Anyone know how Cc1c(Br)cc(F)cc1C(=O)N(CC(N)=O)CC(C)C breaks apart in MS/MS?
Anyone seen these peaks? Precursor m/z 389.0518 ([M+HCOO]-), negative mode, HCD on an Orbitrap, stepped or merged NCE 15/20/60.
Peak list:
<pre>
ion 343.046: 27 [C14H17BrFN2O2-]
ion 300.040: 7 [C13H16BrFNO-]
ion 155.082: 21 [C7H11N2O2-]
ion 98.012: 7 [C3H2N2O2-]
ion 78.919: 28 [Br-]
ion 44.998: 100
ion 41.998: 6 [CNO-]
</pre>
